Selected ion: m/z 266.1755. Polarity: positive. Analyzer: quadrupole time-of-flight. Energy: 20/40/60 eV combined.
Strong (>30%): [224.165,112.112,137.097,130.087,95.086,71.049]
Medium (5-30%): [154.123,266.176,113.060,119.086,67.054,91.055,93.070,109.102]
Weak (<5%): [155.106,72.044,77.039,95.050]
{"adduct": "[M+H-NH3]+", "formula": "C15H26N2O3", "groups": "amide", "smiles": "NC(=O)CC(NC(=O)CC1CCCO1)C1CCCCC1"}
